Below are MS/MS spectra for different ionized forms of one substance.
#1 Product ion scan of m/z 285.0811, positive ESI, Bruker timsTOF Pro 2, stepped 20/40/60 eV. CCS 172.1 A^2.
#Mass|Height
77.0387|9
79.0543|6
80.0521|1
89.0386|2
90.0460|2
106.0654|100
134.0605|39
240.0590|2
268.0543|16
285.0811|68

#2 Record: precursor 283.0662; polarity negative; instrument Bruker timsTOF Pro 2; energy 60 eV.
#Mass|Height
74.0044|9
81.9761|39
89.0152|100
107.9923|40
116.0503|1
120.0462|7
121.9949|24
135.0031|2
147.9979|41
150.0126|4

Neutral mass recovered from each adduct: 284.0738 from 285.0811 as [M+H]+, 284.0735 from 283.0662 as [M-H]-.
Question: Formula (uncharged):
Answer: C14H12N4OS
Question: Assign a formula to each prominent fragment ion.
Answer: from the [M+H]+ precursor, 268.0543 C14H10N3OS+, 134.0605 C8H8NO+, 106.0654 C7H8N+, 79.0543 C6H7+, 77.0387 C6H5+
Question: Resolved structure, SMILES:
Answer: NC(=O)c1ccc(CNc2ncnc3sccc23)cc1
